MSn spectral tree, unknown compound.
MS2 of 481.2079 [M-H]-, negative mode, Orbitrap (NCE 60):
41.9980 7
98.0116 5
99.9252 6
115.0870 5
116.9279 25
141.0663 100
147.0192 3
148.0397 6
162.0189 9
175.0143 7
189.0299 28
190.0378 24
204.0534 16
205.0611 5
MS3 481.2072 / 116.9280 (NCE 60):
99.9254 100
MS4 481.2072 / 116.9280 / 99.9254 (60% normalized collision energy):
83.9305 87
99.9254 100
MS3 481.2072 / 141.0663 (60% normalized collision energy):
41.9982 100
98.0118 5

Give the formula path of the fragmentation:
C25H29N4O6-, minus C19H20N2O4 gives C6H9N2O2-
Q: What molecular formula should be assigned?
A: C25H30N4O6
Q: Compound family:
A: Amino acids, peptides, and analogues
Q: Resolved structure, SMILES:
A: COc1cc2ncn(CC(=O)NC(C(=O)NCCc3ccc(O)cc3)C(C)C)c(=O)c2cc1OC
